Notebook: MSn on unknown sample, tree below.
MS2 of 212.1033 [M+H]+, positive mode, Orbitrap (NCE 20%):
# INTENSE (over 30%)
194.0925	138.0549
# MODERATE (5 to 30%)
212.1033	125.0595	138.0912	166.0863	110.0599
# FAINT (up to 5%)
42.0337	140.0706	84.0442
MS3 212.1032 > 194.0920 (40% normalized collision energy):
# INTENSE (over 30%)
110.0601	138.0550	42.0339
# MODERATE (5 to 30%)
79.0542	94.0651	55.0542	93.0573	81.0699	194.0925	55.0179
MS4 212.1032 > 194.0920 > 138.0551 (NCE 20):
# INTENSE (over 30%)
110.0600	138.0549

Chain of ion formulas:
C9H14N3O3+ -(H2O)-> C9H12N3O2+ -(C2H4N2)-> C7H8NO2+
1. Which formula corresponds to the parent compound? C9H13N3O3
2. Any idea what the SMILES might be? Cn1cc(C2OCCCC2C(=O)O)nn1
